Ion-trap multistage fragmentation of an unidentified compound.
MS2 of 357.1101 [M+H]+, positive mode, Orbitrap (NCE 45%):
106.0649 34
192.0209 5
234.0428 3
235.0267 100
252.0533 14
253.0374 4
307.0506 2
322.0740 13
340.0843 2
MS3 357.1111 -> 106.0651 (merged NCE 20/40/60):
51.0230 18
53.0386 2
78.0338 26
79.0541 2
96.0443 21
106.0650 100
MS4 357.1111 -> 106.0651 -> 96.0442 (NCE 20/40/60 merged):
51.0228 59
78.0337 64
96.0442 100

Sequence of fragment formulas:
C18H18ClN4O2+ -(C11H10ClN3O2)-> C7H8N+
{"formula": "C18H17ClN4O2", "name": "(R)-7-chloro-6-methoxy-4-((1-(pyridin-2-yl)ethyl)amino)quinoline-3-carboxamide", "smiles": "COc1cc2c(NC(C)c3ccccn3)c(C(N)=O)cnc2cc1Cl"}
